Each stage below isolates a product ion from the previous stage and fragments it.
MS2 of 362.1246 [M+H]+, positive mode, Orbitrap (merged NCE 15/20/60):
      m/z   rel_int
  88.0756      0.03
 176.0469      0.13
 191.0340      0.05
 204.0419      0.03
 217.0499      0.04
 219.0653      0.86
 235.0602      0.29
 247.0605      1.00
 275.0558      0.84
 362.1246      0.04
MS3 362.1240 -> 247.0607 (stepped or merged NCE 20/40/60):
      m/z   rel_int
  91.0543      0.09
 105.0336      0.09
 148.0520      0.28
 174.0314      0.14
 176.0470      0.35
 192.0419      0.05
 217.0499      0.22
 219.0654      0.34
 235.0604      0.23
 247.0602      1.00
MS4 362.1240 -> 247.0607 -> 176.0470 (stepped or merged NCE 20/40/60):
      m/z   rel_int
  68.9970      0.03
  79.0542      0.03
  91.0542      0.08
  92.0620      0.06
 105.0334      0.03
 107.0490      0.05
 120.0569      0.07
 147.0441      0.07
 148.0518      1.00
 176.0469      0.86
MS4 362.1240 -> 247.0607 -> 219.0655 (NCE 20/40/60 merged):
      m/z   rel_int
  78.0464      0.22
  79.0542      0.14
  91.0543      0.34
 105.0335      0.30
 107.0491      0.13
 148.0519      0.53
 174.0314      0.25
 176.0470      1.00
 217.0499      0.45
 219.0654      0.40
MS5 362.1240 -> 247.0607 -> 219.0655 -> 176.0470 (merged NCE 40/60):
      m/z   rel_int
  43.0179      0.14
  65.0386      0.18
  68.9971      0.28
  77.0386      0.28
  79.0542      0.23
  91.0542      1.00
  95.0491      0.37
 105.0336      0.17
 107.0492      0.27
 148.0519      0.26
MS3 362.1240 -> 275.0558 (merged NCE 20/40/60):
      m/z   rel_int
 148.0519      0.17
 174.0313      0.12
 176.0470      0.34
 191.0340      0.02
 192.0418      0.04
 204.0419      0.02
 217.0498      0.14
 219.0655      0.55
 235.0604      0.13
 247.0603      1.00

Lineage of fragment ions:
C18H20NO7+ -(C5H9NO2)-> C13H11O5+ -(C3H3O2)-> C10H8O3+
C18H20NO7+ -(C5H9NO2)-> C13H11O5+ -(CO)-> C12H11O4+ -(C2H3O)-> C10H8O3+
C18H20NO7+ -(C4H9NO)-> C14H11O6+
Suggest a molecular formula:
C18H19NO7
Connectivity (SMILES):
COc1cc2c(C)c(CC(=O)N3CCOCC3)c(=O)oc2c(C=O)c1O
